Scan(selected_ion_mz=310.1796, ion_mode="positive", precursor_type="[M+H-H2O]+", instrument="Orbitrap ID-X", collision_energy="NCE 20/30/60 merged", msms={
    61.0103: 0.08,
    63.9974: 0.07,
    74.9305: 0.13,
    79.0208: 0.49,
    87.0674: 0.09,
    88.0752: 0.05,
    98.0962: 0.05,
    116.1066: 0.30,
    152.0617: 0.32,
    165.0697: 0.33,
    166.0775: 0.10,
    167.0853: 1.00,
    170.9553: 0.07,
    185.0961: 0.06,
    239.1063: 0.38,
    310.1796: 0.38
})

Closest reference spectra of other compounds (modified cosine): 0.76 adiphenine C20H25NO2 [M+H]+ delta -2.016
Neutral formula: C20H25NO3
Major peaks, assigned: 239.1063 C16H15O2+; 185.0961 C13H13O+; 167.0853 C13H11+; 166.0775 C13H10+; 165.0697 C13H9+; 116.1066 C6H14NO+; 98.0962 C6H12N+; 87.0674 C4H9NO+
What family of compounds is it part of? Diphenylmethanes
Annotation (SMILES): CCN(CC)CCOC(=O)C(O)(c1ccccc1)c1ccccc1
Name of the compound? Benactyzine
